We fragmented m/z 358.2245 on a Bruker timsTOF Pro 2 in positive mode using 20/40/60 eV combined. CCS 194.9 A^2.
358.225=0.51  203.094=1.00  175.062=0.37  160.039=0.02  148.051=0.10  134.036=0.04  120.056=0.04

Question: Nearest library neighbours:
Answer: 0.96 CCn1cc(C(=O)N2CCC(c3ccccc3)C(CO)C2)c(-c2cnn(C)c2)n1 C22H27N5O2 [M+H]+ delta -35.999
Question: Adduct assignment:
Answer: [M+H]+
Question: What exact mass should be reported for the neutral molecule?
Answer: 357.2165
Question: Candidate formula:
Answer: C19H27N5O2
Question: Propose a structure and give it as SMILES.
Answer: CCOC1CC2(CCN(C(=O)c3cn(CC)nc3-c3cnn(C)c3)C2)C1
